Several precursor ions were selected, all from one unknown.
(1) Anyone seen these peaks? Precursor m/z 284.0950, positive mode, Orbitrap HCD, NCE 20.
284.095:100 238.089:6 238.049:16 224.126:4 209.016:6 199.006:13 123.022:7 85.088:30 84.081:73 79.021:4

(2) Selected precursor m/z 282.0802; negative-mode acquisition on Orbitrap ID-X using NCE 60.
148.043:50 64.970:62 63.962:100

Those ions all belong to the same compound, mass 283.0877 from 284.0950 as [M+H]+; 283.0875 from 282.0802 as [M-H]-.
formula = C13H17NO4S
fragments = from the [M-H]- precursor, 148.043 C5H10NO2S-; 64.970 HO2S-; 63.962 O2S-
smiles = Cc1ccc(S(=O)(=O)N2CCCCC2)cc1C(=O)O
name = 2-methyl-5-(piperidin-1-ylsulfonyl)benzoic acid
